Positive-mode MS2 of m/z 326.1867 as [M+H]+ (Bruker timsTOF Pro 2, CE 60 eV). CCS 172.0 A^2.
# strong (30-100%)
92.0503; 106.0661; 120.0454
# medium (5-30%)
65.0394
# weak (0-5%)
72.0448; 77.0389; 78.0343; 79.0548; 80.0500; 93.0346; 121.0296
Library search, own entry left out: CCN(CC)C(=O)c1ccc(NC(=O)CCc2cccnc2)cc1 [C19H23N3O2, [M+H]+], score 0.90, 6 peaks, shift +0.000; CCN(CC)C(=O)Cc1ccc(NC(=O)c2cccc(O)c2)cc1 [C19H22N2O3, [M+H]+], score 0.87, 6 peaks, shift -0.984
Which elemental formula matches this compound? C19H23N3O2
Can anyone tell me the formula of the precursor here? C19H24N3O2+
Major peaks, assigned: 120.0454 C7H6NO+, 106.0661 C7H8N+, 92.0503 C6H6N+, 78.0343 C5H4N+, 77.0389 C6H5+
Predicted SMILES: CCN(CC)C(=O)c1ccc(NC(=O)CCc2ccncc2)cc1
